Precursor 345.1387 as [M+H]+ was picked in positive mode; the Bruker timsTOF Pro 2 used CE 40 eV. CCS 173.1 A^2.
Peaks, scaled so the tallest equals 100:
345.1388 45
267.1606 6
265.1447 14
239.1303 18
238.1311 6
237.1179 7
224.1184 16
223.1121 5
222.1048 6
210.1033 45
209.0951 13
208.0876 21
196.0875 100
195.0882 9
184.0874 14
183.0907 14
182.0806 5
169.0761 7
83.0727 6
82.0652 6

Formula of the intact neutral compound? C17H20N4O2S
Best-matching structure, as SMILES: Cc1cccc2c(N3CCCN(S(C)(=O)=O)CC3)c(C#N)cnc12
